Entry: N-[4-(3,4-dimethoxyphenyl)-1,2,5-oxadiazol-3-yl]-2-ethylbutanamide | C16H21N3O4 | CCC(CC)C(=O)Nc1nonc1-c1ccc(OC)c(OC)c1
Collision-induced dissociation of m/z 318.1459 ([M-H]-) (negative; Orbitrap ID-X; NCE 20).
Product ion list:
strong (>30%): 41.9980 155.0817 318.1447
medium (5-30%): 139.0869
